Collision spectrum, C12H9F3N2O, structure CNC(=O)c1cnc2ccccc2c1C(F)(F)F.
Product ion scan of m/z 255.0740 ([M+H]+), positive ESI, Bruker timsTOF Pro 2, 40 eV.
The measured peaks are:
Strong: 198.0535 [C10H7F3N+]
Medium: 128.0502, 129.0578 [C9H7N+], 148.0566, 151.0362, 176.0316, 176.0512, 178.0467 [C10H6F2N+], 196.0378 [C10H5F3N+]
Weak: 158.0407, 214.0482, 226.0483 [C11H7F3NO+]
